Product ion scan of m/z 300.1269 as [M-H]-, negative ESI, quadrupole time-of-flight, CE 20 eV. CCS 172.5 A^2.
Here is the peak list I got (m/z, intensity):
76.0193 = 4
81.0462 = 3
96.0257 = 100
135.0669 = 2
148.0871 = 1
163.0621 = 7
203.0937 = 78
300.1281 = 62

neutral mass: 301.1339
precursor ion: C15H15FN5O-
formula: C15H16FN5O
smiles: O=C(NCc1nnc(C2CC2)n1C1CC1)c1ccncc1F
